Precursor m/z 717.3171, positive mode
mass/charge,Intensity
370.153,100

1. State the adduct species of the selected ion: [2M+Na]+
2. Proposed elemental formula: C21H21N3O2
3. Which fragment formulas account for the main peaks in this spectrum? 370.153 C21H21N3NaO2+
4. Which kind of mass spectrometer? Bruker timsTOF Pro 2
5. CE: 20 eV
6. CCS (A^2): 271.6
